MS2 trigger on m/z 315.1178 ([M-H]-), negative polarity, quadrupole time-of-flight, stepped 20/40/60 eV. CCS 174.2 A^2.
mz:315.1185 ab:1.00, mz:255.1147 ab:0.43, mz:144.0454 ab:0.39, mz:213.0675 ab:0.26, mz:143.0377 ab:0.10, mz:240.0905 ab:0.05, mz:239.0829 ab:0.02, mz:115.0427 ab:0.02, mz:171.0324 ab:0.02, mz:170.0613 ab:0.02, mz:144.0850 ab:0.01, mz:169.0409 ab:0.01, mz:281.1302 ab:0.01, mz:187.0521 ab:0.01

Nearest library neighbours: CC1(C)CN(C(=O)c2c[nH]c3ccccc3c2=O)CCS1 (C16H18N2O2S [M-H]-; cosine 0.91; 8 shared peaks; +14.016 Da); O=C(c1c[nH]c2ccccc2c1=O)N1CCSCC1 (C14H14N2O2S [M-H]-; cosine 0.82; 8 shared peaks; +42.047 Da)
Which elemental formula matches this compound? C17H20N2O2S
Groups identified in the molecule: amide; thioether; benzene ring; pyridine
2D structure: CC(C)C1CN(C(=O)c2c[nH]c3ccccc3c2=O)CCS1
